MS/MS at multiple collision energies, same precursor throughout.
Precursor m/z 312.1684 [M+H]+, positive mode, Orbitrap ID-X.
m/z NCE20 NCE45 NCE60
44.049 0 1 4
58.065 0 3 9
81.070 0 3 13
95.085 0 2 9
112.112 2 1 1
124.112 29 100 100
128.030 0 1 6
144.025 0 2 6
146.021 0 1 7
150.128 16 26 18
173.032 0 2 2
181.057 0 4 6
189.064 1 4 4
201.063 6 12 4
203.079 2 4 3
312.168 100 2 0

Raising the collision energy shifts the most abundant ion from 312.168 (C16H21F3N3+) to 124.112 (C8H14N+).
Can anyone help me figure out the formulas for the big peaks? 201.063 C9H8F3N2+, 150.128 C10H16N+, 124.112 C8H14N+, 81.070 C6H9+. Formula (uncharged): C16H20F3N3. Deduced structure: FC(F)(F)c1cccnc1N1CC(N2CC3CCCC3C2)C1.
